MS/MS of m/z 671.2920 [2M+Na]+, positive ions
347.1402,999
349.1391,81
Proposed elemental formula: C16H24N2O3S. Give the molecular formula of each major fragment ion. 347.1402 C16H24N2NaO3S+. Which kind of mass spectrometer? Bruker timsTOF Pro 2. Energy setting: 20 eV. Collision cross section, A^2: 264.2.
